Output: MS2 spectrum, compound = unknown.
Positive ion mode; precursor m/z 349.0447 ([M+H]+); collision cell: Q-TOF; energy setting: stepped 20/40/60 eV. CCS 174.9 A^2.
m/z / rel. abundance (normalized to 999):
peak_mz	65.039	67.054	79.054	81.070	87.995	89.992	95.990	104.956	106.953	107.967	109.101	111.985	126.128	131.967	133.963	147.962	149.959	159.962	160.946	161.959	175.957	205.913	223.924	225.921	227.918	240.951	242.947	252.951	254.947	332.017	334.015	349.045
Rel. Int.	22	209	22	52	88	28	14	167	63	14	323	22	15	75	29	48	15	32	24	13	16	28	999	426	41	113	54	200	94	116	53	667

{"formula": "C13H17ClN2O3S2", "name": "5-chloro-N-[2-(cyclohex-1-en-1-yl)ethyl]-2-sulfamoylthiophene-3-carboxamide", "smiles": "NS(=O)(=O)c1sc(Cl)cc1C(=O)NCCC1=CCCCC1"}
